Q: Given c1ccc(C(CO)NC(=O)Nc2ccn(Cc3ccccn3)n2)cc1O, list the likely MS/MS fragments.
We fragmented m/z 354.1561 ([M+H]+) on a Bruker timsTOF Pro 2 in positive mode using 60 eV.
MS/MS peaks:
LARGE (above 30% of base peak): 91.054 [C7H7+] 92.050 [C6H6N+]
MEDIUM (5-30%): 65.039 [C5H5+] 119.049 [C8H7O+] 131.060 [C8H7N2+] 201.078 [C10H9N4O+]
SMALL (below 5%): 107.050 [C7H7O+]
CCS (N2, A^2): 186.3
